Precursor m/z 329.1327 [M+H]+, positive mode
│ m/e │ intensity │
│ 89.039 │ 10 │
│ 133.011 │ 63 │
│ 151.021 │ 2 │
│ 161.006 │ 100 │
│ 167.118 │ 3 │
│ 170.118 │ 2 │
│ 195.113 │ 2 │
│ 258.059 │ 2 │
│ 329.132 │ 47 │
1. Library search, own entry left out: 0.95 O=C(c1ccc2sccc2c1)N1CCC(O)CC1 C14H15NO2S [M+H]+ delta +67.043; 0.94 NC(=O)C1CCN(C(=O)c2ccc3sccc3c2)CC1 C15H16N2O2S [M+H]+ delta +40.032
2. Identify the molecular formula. C18H20N2O2S
3. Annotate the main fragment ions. 161.006 C9H5OS+; 133.011 C8H5S+
4. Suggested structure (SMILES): O=C(c1cccc2ccsc12)N1CCC(C(=O)N2CCCC2)C1
5. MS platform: Bruker timsTOF Pro 2
6. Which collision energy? 20/40/60 eV combined
7. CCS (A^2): 176.3
